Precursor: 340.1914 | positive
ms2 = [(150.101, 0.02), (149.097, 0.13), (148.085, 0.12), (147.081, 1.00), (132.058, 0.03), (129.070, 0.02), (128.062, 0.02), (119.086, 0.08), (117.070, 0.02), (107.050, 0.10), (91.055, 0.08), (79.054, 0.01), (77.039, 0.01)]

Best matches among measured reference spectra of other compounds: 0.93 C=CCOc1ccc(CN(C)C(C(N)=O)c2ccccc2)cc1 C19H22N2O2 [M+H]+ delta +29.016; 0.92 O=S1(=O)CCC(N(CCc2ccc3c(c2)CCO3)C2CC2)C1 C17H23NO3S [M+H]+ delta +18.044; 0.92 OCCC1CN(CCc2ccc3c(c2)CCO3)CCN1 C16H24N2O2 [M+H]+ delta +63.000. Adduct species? [M+H]+. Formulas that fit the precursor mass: C21H25NO3 (+2.0 ppm), C10H25N7O6 (-7.4 ppm), C14H30NO6P (+9.0 ppm); 32 CHNOPSFCl formulas within 10 ppm. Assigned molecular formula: C21H25NO3. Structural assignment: C(CNC(=O)Cc1cccc(OCCC)c1)c1ccc2c(c1)CCO2. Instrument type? Bruker timsTOF Pro 2. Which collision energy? 40 eV. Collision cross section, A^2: 186.5.
